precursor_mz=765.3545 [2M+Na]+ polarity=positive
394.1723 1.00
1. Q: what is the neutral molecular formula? C18H24F3N3O2
2. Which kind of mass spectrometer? Bruker timsTOF Pro 2
3. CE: 40 eV
4. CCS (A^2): 265.8
